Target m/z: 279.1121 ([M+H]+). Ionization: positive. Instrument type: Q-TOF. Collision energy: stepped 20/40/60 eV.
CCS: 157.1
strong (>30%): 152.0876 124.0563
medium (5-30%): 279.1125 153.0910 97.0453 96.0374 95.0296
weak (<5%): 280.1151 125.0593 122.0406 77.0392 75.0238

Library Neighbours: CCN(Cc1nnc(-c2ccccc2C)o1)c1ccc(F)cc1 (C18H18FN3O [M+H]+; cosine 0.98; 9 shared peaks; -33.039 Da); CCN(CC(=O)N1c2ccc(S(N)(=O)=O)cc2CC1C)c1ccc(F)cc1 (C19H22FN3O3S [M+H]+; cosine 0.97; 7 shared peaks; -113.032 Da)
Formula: C12H14F4N2O
Precursor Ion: C12H15F4N2O+
Rdbe: 5
Smiles: CCN(CC(=O)NCC(F)(F)F)c1cccc(F)c1
Name: 2-[ethyl(3-fluorophenyl)amino]-N-(2,2,2-trifluoroethyl)acetamide
